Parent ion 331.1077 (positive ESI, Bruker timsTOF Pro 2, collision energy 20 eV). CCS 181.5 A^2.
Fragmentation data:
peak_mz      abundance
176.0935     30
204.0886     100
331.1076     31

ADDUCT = [M+H]+
FORMULA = C15H15ClN6O
PRECURSOR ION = C15H16ClN6O+
FRAGMENTS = 204.0886 C9H10N5O+, 176.0935 C8H10N5+
SMILES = CN(CC(=O)Nc1ccc(Cl)cc1)c1ncnc2c1cnn2C
NAME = N-(4-chlorophenyl)-2-[methyl({1-methyl-1H-pyrazolo[3,4-d]pyrimidin-4-yl})amino]acetamide
